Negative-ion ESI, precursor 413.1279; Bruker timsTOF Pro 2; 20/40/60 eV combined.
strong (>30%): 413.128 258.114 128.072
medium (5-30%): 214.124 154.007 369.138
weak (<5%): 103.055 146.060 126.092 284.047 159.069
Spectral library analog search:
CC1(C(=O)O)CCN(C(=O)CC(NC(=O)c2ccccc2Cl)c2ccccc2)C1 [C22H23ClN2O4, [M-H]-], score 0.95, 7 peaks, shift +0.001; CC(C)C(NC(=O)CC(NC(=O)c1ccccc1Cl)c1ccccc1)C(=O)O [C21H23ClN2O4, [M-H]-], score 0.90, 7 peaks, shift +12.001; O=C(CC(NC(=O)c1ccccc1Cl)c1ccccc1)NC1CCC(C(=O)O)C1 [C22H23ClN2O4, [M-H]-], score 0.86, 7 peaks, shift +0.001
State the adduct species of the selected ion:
[M-H]-
Monoisotopic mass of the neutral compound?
414.1346
What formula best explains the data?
C22H23ClN2O4
What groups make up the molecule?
carboxylic acid; amide; benzene ring; piperidine; aryl chloride
Proposed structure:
O=C(NC(CC(=O)N1CCCC(C(=O)O)C1)c1ccccc1)c1ccccc1Cl
